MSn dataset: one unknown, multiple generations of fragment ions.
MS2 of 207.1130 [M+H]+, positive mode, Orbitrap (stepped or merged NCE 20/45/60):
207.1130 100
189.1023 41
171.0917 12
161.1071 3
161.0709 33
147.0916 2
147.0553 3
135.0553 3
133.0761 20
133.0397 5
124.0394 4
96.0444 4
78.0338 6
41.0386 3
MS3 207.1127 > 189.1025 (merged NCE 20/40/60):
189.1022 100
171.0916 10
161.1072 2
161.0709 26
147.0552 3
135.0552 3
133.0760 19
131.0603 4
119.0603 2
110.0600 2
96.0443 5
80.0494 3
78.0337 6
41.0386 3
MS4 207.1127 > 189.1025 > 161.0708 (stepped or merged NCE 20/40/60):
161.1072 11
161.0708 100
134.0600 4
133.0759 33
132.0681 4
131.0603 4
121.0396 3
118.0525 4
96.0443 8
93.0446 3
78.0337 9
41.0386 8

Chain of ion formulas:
C11H15N2O2+ -(H2O)-> C11H13N2O+ -(C2H4)-> C9H9N2O+
Formula: C11H14N2O2
Name: 2-Piperidinonicotinic acid
Smiles: O=C(O)c1cccnc1N1CCCCC1
